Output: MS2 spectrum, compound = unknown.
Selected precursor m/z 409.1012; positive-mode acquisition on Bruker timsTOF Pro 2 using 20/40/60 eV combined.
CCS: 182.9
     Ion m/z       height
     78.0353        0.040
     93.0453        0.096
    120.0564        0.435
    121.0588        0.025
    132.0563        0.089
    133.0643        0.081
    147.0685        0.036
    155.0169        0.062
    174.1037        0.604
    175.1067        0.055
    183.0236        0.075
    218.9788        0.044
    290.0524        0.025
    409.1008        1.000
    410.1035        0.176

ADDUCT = [M+H]+
NEUTRAL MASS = 408.0926
PRECURSOR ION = C17H21N4O4S2+
FRAGMENTS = 174.1037 C10H12N3+, 155.0169 C7H7O2S+, 132.0563 C7H6N3+, 120.0564 C6H6N3+
FORMULA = C17H20N4O4S2
RDBE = 10
GROUPS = sulfonamide, benzene ring, pyridine
SMILES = CCCC(NS(=O)(=O)c1ccc(S(C)(=O)=O)cc1)c1nnc2ccccn12
